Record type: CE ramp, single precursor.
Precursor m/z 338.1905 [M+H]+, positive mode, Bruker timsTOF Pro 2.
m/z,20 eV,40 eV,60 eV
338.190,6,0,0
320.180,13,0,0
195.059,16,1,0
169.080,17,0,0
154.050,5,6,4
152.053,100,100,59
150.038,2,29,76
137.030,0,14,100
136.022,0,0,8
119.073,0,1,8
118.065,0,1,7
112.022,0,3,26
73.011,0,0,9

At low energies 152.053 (C8H10NS+) dominates the spectrum; 137.030 (C7H7NS+) does so at high energies.
Fragment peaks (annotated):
320.180 C17H26N3OS+; 195.059 C9H11N2OS+; 169.080 C8H13N2S+; 152.053 C8H10NS+; 150.038 C8H8NS+; 137.030 C7H7NS+; 112.022 C5H6NS+
Determine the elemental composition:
C17H27N3O2S
Assigned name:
3-[cyclopropyl(5-methyl-1,3-thiazol-2-yl)methyl]-1-[(1-hydroxycycloheptyl)methyl]urea
Which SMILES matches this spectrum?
Cc1cnc(C(NC(=O)NCC2(O)CCCCCC2)C2CC2)s1
